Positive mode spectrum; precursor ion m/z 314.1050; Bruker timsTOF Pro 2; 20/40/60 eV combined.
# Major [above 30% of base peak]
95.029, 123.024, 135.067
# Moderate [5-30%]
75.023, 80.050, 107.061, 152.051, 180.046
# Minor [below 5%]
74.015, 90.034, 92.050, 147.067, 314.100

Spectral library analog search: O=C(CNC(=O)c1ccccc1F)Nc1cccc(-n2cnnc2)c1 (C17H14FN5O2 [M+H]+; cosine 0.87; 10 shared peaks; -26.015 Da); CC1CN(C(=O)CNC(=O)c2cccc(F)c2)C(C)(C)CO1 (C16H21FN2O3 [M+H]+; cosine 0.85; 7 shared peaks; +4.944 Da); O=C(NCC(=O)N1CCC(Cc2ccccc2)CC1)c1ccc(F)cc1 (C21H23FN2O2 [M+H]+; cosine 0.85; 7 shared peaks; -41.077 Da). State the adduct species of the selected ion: [M+H]+. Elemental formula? C15H12FN5O2. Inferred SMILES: O=C(CNC(=O)c1cccc(F)c1)Nc1ccc2[nH]nnc2c1.
